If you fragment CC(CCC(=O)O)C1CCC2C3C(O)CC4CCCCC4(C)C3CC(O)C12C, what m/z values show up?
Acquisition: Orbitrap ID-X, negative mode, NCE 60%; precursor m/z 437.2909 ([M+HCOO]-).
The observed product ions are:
strong (>30%): 345.279 391.284
medium (5-30%): 327.268 329.284 343.263 365.305
weak (<5%): 44.998 119.049 219.175 325.253 347.295 355.263
